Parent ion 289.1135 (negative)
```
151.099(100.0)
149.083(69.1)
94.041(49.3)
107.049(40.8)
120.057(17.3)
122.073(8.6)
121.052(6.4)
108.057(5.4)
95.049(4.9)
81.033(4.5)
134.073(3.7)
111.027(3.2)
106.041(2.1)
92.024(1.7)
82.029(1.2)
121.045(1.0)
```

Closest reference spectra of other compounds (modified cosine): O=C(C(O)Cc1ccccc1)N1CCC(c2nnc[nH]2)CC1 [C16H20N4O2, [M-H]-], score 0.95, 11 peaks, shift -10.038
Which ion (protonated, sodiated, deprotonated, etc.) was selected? [M-H]-
Which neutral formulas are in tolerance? C9H21F2N2O4P (+0.3 ppm), C11H19FN4O2S (-1.7 ppm), C14H18N4OS (+2.2 ppm), C8H21Cl2FN6 (+6.5 ppm), C8H18ClF3N6 (-8.9 ppm); 29 CHNOPSFCl formulas within 10 ppm
Empirical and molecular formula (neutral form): C14H18N4OS
Can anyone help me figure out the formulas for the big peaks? 151.099 C7H11N4-, 149.083 C7H9N4-, 94.041 C4H4N3-
Groups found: amide, piperidine, thiophene
Chemical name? 3-(thiophen-2-yl)-1-[4-(4H-1,2,4-triazol-3-yl)piperidin-1-yl]propan-1-one
Predicted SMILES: O=C(CCc1cccs1)N1CCC(c2nnc[nH]2)CC1
Which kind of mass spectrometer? Bruker timsTOF Pro 2
CE: 60 eV
Collision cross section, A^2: 176.1
